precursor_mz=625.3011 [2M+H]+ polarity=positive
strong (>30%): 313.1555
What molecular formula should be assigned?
C18H20N2O3
Annotate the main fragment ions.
313.1555 C18H21N2O3+
Instrument:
Bruker timsTOF Pro 2
CE:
20 eV
CCS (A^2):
243.7
